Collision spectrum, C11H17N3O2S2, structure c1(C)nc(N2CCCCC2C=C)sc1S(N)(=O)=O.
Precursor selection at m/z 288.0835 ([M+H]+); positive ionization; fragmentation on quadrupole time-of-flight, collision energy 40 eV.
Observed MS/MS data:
masses = [206.0056,67.0543,95.0858,194.0059,246.0362,288.0837,208.0018,93.0702];
heights = [1.00,0.26,0.26,0.21,0.18,0.14,0.13,0.12];
annotation = ["C5H8N3O2S2+","C5H7+","C7H11+","C4H8N3O2S2+","C8H12N3O2S2+","C11H18N3O2S2+","","C7H9+"]
CCS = 163.8
